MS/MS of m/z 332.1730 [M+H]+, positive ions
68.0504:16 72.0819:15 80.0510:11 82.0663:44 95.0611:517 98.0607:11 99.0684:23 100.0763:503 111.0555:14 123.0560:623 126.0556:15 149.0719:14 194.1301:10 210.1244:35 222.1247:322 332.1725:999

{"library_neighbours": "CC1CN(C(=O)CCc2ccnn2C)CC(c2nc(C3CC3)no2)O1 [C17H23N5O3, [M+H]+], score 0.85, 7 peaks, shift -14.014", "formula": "C16H21N5O3", "rdbe": "9", "smiles": "CC1OCCN(C(=O)Cc2ccnn2C)C1c1nc(C2CC2)no1", "instrument": "Bruker timsTOF Pro 2", "collision_energy": "stepped 20/40/60 eV", "ccs": "183.0"}
